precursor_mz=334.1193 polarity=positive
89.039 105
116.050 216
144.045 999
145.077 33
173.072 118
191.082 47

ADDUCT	[M+H]+
FORMULA	C19H15N3O3
FRAGMENTS	191.082 C10H11N2O2+, 173.072 C10H9N2O+, 145.077 C9H9N2+, 144.045 C9H6NO+, 116.050 C8H6N+
SMILES	Cc1cccc2nc(COC(=O)c3cc4ccccc4[nH]3)cc(=O)n12
INSTRUMENT	Bruker timsTOF Pro 2
COLLISION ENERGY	40 eV
CCS	181.3
